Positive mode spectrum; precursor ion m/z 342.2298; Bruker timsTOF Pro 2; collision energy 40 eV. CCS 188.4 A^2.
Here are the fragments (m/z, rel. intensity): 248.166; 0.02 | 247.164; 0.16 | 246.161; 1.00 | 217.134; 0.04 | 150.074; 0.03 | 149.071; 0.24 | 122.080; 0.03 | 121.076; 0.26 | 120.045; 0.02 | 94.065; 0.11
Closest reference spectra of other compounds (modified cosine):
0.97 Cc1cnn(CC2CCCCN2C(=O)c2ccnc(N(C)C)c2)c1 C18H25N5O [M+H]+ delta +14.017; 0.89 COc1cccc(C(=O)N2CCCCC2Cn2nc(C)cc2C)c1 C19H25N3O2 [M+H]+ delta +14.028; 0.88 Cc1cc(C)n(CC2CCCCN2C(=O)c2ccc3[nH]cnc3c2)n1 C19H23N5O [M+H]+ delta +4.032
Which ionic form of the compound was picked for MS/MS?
[M+H]+
Monoisotopic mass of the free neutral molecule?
341.2216
Formula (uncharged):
C19H27N5O
Fragment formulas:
246.161 C14H20N3O+, 149.071 C8H9N2O+, 121.076 C7H9N2+
From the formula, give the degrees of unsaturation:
9
Tentative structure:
Cc1cc(C)n(CC2CCCCN2C(=O)c2ccnc(N(C)C)c2)n1
Name:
4-{2-[(3,5-dimethyl-1H-pyrazol-1-yl)methyl]piperidine-1-carbonyl}-N,N-dimethylpyridin-2-amine
